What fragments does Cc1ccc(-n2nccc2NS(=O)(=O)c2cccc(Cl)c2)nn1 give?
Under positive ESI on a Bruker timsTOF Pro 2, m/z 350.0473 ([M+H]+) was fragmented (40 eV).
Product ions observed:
strong (>30%): 175.086 135.067
medium (5-30%): 148.075 174.078 [C8H8N5+] 159.067 [C8H7N4+]
weak (<5%): 108.056 134.072 109.064 146.072 94.053 [C5H6N2+] 160.063 107.049
Ion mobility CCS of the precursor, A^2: 173.4
